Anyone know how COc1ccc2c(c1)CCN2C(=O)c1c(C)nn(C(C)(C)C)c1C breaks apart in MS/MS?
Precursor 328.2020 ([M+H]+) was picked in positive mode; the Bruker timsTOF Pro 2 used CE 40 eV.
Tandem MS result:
ProductMz|Int.
272.140|16
150.092|23
148.076|47
133.053|10
123.056|100
119.073|7
117.058|2
95.061|3
